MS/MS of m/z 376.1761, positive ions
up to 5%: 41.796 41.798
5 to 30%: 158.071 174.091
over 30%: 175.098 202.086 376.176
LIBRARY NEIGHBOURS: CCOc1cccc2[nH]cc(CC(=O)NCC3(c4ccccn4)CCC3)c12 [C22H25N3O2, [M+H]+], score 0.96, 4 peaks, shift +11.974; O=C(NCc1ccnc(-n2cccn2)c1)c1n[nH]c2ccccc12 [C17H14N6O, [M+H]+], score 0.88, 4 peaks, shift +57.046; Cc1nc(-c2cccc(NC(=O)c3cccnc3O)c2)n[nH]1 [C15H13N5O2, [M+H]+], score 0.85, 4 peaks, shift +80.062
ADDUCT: [M+H]+
FORMULA: C21H21N5O2
FRAGMENTS: 202.086 C12H12NO2+; 175.098 C9H11N4+; 174.091 C11H12NO+; 158.071 C9H8N3+
SMILES: O=C(CCC1Cc2ccccc2NC1=O)NCc1ccc(-n2ccnc2)nc1
INSTRUMENT: Orbitrap ID-X
COLLISION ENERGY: NCE 20%
